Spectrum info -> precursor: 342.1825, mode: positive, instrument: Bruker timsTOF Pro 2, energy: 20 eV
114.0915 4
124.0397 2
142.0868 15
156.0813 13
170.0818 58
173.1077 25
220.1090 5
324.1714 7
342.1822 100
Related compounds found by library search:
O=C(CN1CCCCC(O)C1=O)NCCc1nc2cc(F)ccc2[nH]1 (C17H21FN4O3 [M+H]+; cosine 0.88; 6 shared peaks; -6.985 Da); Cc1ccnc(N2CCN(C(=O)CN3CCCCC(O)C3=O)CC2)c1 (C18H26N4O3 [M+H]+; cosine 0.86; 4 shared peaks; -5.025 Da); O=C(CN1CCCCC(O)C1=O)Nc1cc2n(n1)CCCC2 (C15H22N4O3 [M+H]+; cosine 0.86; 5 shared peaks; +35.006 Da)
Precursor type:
[M+H]+
Monoisotopic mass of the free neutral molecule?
341.1739
Elemental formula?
C19H23N3O3
Precursor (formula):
C19H24N3O3+
Top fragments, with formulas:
324.1714 C19H22N3O2+; 173.1077 C11H13N2+; 170.0818 C8H12NO3+; 156.0813 C11H10N+; 142.0868 C7H12NO2+
Structural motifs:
amide; lactam; alcohol; benzene ring; pyridine
What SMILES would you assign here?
O=C(CN1CCCCC(O)C1=O)NCCc1cccc2cccnc12
